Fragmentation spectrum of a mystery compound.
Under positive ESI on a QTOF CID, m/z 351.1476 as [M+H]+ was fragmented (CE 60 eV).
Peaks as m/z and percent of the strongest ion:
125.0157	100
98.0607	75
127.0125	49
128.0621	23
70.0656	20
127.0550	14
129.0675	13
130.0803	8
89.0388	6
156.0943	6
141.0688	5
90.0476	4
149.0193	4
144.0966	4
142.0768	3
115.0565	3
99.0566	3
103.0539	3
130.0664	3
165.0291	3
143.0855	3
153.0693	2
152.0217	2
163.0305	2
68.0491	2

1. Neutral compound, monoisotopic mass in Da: 350.1397
2. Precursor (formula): C18H24ClN2O3+
3. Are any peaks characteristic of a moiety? 125.0157 = chlorobenzyl
4. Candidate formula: C18H23ClN2O3
5. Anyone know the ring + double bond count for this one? 8
6. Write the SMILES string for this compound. O=C1CCCC(C(=O)NCC2(c3ccc(Cl)cc3)CCOCC2)N1
